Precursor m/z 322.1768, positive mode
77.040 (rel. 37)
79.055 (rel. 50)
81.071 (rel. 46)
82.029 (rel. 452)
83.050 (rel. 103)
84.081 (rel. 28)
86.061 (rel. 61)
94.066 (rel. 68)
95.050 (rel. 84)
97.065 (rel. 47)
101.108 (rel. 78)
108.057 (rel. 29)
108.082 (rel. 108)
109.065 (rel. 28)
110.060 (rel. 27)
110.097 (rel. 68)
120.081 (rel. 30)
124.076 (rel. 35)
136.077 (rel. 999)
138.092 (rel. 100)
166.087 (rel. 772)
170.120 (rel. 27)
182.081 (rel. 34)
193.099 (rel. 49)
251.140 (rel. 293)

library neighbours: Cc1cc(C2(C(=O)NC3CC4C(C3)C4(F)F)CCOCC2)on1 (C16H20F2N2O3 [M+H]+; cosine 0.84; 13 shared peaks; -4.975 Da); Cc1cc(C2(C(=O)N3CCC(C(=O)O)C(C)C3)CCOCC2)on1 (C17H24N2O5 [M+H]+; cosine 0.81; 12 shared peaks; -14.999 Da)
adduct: [M+H]+
neutral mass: 321.1689
formula: C16H23N3O4
name: 3-methyl-4-[4-(3-methyl-1,2-oxazol-5-yl)oxane-4-carbonyl]-1,4-diazepan-2-one
smiles: Cc1cc(C2(C(=O)N3CCCNC(=O)C3C)CCOCC2)on1
instrument: Bruker timsTOF Pro 2
collision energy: 40 eV
ccs: 171.8
